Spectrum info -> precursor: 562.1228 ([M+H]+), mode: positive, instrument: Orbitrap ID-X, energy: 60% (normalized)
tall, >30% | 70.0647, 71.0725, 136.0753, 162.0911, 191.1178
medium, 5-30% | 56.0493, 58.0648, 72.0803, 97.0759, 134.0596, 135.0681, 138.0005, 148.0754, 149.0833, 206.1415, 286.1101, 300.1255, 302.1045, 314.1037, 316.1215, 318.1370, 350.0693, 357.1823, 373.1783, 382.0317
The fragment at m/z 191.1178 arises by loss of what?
C12H14BrN5O2S
Which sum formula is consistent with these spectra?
C23H28BrN7O3S
Which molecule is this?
ALK inhibitor 1
Write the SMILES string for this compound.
CNS(=O)(=O)c1ccccc1Nc1nc(Nc2ccc(N3CCN(C)CC3)cc2OC)ncc1Br
